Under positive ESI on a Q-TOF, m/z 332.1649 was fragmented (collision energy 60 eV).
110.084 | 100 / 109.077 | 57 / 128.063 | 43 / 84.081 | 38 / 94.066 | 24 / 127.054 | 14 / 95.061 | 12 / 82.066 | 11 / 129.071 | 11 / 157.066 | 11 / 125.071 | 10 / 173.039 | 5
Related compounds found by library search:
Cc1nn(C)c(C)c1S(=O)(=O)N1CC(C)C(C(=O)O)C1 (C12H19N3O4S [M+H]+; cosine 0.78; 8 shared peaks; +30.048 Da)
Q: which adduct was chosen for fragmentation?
[M+H]+
What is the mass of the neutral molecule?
331.1566
Formula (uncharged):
C14H25N3O4S
Label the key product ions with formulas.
110.084 C6H10N2+, 109.077 C6H9N2+, 84.081 C5H10N+
Structure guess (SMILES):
C1C(COC)OC(C)(C)CN1S(=O)(=O)c1c(C)nn(C)c1C
